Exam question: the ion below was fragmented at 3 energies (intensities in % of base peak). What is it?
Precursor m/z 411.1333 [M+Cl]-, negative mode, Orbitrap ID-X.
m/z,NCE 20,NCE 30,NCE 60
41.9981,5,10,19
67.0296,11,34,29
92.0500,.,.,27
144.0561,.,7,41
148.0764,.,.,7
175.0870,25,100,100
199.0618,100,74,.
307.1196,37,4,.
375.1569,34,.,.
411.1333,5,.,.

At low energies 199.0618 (C10H7N4O-) dominates the spectrum; 175.0870 (C10H11N2O-) does so at high energies.
Q: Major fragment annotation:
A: 375.1569 C20H19N6O2-, 307.1196 C17H15N4O2-, 199.0618 C10H7N4O-, 175.0870 C10H11N2O-, 144.0561 C8H6N3-, 92.0500 C6H6N-, 67.0296 C3H3N2-, 41.9981 CNO-
Q: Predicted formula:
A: C20H20N6O2
Q: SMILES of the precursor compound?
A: O=C(NCc1cccnc1-n1ccnc1)Nc1cccc(C(=O)NC2CC2)c1
